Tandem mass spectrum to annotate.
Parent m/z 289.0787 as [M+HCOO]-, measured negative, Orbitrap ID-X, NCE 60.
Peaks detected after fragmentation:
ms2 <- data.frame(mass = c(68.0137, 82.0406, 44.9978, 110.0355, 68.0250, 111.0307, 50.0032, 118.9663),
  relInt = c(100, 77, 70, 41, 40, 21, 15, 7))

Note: [M+HCOO]- assumed; M = 289.0787 - 44.9982 = 244.0805 Da.
Accurate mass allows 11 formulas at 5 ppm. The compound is C8H12N4O5 (-1.1 ppm, 5 rings plus double bonds).
The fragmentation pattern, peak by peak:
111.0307 C3H3N4O-, loss of C6H10O6
110.0355 C4H4N3O-, loss of C5H9NO6
82.0406 C3H4N3-, loss of C6H9NO7
68.0250 C2H2N3-, loss of C7H11NO7
Fragments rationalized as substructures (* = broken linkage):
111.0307 *n1cnc(N)nc1=O
Confirmed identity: 5-azacytidine, C8H12N4O5, OC1C(O)C(CO)OC1n1cnc(N)nc1=O
Which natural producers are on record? Streptomyces sparsogenes
